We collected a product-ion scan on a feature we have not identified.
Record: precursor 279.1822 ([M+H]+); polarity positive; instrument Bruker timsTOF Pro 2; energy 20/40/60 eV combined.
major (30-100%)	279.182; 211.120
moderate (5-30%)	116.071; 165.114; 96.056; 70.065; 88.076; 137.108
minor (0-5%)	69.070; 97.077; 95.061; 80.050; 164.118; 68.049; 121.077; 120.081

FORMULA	C14H22N4O2
SMILES	CCC(C(=O)O)N1CCc2nnn(C3CC(C)C3)c2C1
